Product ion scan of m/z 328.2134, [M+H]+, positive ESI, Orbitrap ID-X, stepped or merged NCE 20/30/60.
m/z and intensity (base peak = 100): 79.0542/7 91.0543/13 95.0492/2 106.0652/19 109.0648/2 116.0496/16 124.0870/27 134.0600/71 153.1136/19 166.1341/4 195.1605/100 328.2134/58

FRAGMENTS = 195.1605 C10H19N4+; 153.1136 C7H13N4+; 134.0600 C8H8NO+; 124.0870 C6H10N3+; 116.0496 C8H6N+; 106.0652 C7H8N+; 91.0543 C7H7+; 79.0542 C6H7+
FORMULA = C18H25N5O
RDBE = 9
GROUPS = amide, aniline nitrogen, benzene ring, piperidine
SMILES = CNc1ccccc1C(=O)N1CCCC(c2nncn2C(C)C)C1
NAME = N-methyl-2-{3-[4-(propan-2-yl)-4H-1,2,4-triazol-3-yl]piperidine-1-carbonyl}aniline
